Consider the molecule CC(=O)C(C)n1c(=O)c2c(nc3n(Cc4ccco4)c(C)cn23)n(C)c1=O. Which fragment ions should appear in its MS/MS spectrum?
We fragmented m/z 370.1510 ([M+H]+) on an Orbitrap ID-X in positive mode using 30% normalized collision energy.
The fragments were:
(81.0331, 100%) C5H5O+
(370.1502, 19%) C18H20N5O4+
(300.1095, 6%) C14H14N5O3+
(257.1033, 6%)
